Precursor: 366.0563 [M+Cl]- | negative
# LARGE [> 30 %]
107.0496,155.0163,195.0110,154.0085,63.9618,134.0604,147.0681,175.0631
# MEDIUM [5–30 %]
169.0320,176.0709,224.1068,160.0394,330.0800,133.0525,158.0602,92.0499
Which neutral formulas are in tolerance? C10H11F6N5O (+0.4 ppm), C9H21N3O6S2 (-0.8 ppm), C15H19F2NOS2 (-2.2 ppm), C17H17NO4S (-2.8 ppm), C7H13ClF3N9O (-4.4 ppm); 36 CHNOPSFCl formulas within 5 ppm. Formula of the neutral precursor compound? C17H17NO4S. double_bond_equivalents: 10. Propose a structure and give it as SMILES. CC(=O)Nc1ccc(C(=O)CS(=O)(=O)c2ccc(C)cc2)cc1. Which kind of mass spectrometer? Orbitrap ID-X. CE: NCE 60.
